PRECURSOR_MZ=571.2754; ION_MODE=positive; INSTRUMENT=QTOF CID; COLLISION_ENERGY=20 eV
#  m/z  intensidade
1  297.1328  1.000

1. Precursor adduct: [2M+Na]+
2. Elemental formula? C14H18N4O2
